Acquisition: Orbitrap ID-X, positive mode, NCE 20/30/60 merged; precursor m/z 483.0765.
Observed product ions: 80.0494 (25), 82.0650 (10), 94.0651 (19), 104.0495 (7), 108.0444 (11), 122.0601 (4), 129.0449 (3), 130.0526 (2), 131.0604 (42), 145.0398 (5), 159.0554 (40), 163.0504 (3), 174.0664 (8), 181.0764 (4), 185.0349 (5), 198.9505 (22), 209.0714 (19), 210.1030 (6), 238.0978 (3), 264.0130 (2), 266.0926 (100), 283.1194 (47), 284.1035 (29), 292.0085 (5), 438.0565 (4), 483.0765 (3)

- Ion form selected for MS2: [M+H]+
- State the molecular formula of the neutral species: C21H19BrN6O3
- Best-matching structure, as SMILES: NC(=O)c1nn(CC(=O)N2C(C(=O)Nc3cccc(Br)n3)CC3CC32)c2ccccc12
- Name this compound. Complement factor D-IN-1
